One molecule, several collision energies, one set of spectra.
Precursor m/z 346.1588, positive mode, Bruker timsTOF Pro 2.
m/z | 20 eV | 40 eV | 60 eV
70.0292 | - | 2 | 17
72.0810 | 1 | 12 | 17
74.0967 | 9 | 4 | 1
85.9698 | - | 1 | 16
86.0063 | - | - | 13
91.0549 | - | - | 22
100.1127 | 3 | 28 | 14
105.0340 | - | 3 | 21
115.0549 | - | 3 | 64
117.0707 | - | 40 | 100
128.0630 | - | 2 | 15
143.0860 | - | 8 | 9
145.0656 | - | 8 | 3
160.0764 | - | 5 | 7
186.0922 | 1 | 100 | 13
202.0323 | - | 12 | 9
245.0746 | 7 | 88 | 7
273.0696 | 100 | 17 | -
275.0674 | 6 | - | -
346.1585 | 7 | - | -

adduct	[M+H]+
fragments	273.0696 C14H13N2O2S+, 245.0746 C13H13N2OS+, 202.0323 C11H8NOS+, 100.1127 C6H14N+, 86.0063 C3H4NS+, 72.0810 C4H10N+
formula	C18H23N3O2S
name	N-methyl-2-[(5-methyl-4-oxo-6-phenyl-1,4-dihydropyrimidin-2-yl)sulfanyl]-N-(propan-2-yl)propanamide
smiles	Cc1c(-c2ccccc2)[nH]c(SC(C)C(=O)N(C)C(C)C)nc1=O
